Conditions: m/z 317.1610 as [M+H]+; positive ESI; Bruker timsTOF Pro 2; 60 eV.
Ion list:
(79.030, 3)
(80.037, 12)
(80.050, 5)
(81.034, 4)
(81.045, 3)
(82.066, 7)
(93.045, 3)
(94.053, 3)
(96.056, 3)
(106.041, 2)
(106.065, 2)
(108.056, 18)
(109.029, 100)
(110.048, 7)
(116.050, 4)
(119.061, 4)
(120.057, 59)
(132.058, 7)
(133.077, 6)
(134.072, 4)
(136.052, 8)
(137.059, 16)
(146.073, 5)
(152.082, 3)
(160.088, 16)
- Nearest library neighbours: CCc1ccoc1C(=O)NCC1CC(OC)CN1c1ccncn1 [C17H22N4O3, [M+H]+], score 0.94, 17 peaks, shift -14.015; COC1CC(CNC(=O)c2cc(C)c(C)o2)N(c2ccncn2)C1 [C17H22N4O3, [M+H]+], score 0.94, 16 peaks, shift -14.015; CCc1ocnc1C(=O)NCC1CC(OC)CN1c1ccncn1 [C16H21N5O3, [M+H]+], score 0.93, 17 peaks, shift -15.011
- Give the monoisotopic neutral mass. 316.1535
- Formula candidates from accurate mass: C16H20N4O3 (+0.6 ppm), C10H26Cl2N6O (-2.5 ppm), C13H27ClF2N2S (-4.5 ppm), C12H16N10O (+9.1 ppm), C16H25FO3S (+9.1 ppm); 37 CHNOPSFCl formulas within 10 ppm
- Anyone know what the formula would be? C16H20N4O3
- Fragmentation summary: 160.088 C9H10N3+; 137.059 C8H9O2+; 136.052 C6H6N3O+; 120.057 C6H6N3+; 109.029 C6H5O2+; 108.056 C5H6N3+; 82.066 C5H8N+; 80.037 C4H4N2+
- Number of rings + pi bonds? 9
- Detected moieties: amide, methoxy, pyrrolidine, furan, pyrimidine
- Write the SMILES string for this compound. COC1CC(CNC(=O)c2occc2C)N(c2ccncn2)C1
